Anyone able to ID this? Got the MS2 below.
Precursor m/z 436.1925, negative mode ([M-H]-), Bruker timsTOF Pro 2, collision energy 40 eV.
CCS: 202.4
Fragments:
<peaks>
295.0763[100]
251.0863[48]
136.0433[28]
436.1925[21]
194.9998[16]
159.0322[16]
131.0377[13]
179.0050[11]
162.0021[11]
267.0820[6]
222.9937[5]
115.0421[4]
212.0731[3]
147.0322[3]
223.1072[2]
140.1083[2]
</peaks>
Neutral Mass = 437.1984
Precursor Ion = C21H30N3O5S-
Formula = C21H31N3O5S
Groups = amide, sulfonamide, benzene ring, piperidine
Smiles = CCN(CC)S(=O)(=O)c1cccc(C(=O)NCC(=O)N2CCCC3COCCC32)c1
Name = 3-(diethylsulfamoyl)-N-(2-{octahydro-1H-pyrano[4,3-b]pyridin-1-yl}-2-oxoethyl)benzamide
